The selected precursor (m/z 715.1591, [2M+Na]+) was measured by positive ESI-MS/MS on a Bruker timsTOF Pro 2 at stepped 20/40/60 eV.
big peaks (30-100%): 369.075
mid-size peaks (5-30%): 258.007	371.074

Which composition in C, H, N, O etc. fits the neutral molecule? C14H14N6O3S
